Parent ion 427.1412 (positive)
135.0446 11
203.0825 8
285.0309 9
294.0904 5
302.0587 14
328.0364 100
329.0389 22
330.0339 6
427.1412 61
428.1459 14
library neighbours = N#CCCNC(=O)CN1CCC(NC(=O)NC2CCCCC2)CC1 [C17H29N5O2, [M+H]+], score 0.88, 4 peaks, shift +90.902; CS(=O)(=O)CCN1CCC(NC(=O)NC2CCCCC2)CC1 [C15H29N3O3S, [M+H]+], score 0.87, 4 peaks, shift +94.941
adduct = [M+Na]+
candidate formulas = C11H26ClFN8O3S (-0.3 ppm), C19H24N4O4S (+0.4 ppm), C15H27ClF2N2O6 (-1.5 ppm), C19H25ClN6S (-7.5 ppm), C22H20N4O4 (+8.7 ppm); 148 CHNOPSFCl formulas within 10 ppm
formula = C19H24N4O4S
name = 1-cyclohexyl-3-(2-{[5-(4-methoxyphenyl)-1,3,4-oxadiazol-2-yl]sulfanyl}propanoyl)urea
smiles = COc1ccc(-c2nnc(SC(C)C(=O)NC(=O)NC3CCCCC3)o2)cc1
instrument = Bruker timsTOF Pro 2
collision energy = stepped 20/40/60 eV
ccs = 211.9
